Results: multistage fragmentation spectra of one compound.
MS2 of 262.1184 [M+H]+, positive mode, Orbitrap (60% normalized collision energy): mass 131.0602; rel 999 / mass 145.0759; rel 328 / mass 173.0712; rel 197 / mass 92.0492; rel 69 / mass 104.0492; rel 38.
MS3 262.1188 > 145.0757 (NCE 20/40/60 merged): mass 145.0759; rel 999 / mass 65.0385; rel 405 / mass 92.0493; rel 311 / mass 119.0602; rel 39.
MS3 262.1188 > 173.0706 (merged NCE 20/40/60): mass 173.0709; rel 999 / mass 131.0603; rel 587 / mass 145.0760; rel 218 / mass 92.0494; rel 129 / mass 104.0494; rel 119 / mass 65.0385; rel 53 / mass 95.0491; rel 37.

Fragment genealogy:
C13H16N3O3+ -(C4H7NO3)-> C9H9N2+
C13H16N3O3+ -(C3H7NO2)-> C10H9N2O+
Formula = C13H15N3O3
Smiles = CC(NC(=O)CCc1nc2ccccc2[nH]1)C(=O)O
